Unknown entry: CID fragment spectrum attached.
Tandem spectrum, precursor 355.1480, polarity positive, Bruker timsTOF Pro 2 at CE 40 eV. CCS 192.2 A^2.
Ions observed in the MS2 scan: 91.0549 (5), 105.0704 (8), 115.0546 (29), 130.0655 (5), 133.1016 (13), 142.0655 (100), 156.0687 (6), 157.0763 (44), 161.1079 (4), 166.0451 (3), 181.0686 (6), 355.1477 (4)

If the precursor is [M+H]+, then M = 355.1480 - 1.0073 = 354.1407 Da.
formula_candidates=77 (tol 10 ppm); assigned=C20H22N2O2S; error=+1.5 ppm; rdbe=11
Major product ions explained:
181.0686 C10H13OS+, loss of C10H10N2O
157.0763 C10H9N2+, loss of C10H14O2S
156.0687 C10H8N2+, loss of C10H15O2S
142.0655 C10H8N+, loss of C10H15NO2S
133.1016 C10H13+, loss of C10H10N2O2S
130.0655 C9H8N+, loss of C11H15NO2S
115.0546 C9H7+, loss of C11H16N2O2S
Fragment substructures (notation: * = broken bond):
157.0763 *NCc1nccc2ccccc12
156.0687 *NCc1nccc2ccccc12
142.0655 *Cc1nccc2ccccc12
133.1016 *c1ccc(C(C)(C)C)cc1
Identified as CC(C)(C)c1ccc(S(=O)(=O)NCc2nccc3ccccc23)cc1 (molecular formula C20H22N2O2S).
